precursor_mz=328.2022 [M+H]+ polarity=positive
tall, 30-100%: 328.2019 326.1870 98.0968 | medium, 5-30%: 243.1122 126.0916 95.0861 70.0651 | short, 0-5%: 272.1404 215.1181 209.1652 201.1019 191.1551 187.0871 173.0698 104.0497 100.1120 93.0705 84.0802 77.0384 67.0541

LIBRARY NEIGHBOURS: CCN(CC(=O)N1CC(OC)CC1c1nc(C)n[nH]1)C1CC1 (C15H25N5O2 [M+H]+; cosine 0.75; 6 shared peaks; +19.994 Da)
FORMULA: C19H25N3O2
FRAGMENTS: 272.1404 C15H18N3O2+, 243.1122 C14H15N2O2+, 187.0871 C11H11N2O+, 126.0916 C7H12NO+, 98.0968 C6H12N+, 70.0651 C4H8N+, 67.0541 C5H7+
NAME: 1-[2-(1,3-benzoxazol-2-yl)piperidin-1-yl]-2-[cyclopropyl(ethyl)amino]ethan-1-one
SMILES: CCN(CC(=O)N1CCCCC1c1nc2ccccc2o1)C1CC1
INSTRUMENT: Bruker timsTOF Pro 2
COLLISION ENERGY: 20/40/60 eV combined
CCS: 181.0
